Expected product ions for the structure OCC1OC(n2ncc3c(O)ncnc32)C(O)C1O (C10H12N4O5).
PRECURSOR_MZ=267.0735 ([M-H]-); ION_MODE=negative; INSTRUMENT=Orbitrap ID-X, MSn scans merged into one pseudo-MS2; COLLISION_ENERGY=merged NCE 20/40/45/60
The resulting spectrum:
High (30-100%):
92.0254 135.0311 [C5H3N4O-] 267.0734 [C10H11N4O5-]
Mid (5-30%):
41.9984 64.0066 64.0192 65.0144 65.9984 107.0251 147.0311 [C6H3N4O-] 149.0468 [C6H5N4O-] 177.0415 [C7H5N4O2-]
Low (0-5%):
52.0191 79.0301 120.0203 [C5H2N3O-] 123.0199
